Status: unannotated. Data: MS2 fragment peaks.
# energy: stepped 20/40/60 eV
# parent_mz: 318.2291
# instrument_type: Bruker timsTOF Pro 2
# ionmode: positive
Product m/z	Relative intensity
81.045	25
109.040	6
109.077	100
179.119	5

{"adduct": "[M+H]+", "formula": "C17H27N5O", "smiles": "CCC(CC)n1nc(C(=O)N(C)Cc2cnn(CC)c2)cc1C"}
